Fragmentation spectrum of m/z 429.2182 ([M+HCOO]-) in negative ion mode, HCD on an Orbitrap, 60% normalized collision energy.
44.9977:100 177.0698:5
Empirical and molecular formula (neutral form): C18H32N4O3S
In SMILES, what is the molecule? CS(=O)(=O)N1CCCC1CNC(=O)NCC1(N)C2CC3CC(C2)CC1C3
